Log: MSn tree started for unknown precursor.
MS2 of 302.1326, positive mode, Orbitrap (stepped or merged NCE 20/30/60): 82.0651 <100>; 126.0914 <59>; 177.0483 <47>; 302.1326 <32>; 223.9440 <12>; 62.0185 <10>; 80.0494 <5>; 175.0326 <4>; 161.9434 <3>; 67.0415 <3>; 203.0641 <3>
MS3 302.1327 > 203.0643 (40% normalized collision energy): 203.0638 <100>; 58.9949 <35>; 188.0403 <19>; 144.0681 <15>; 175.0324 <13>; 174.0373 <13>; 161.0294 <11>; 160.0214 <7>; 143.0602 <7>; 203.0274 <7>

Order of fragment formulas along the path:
C16H20N3OS+ -(C5H9NO)-> C11H11N2S+
- Which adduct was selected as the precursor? [M+H]+
- Give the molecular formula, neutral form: C16H19N3OS
- Connectivity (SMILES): O=C(CCC1CCNC1)Nc1ccc(-c2nccs2)cc1
